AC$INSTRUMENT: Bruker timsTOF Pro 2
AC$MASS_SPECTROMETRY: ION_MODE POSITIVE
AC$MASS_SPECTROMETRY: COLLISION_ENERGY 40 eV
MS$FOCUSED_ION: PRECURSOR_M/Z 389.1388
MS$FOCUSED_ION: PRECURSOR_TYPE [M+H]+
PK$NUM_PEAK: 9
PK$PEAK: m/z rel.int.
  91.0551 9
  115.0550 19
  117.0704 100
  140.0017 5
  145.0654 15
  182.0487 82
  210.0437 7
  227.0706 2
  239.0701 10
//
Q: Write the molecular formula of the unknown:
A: C19H21ClN4O3
Q: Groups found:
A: carboxylic acid; amide; benzene ring; pyrrolidine; pyrimidine; aryl chloride
Q: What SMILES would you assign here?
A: O=C(NCC(Cc1ccccc1)C(=O)O)c1nc(N2CCCC2)ncc1Cl
